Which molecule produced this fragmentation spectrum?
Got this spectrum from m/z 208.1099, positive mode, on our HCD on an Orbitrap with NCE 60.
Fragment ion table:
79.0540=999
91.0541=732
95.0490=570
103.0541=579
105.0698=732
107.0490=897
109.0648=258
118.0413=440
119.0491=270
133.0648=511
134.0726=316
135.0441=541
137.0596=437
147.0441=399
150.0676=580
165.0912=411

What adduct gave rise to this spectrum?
[M]+
Give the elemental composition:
C12H16O3
Substructures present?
methoxy, benzene ring
Best-matching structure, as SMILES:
CC=Cc1cc(OC)c(OC)cc1OC
Assigned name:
alpha-Asarone
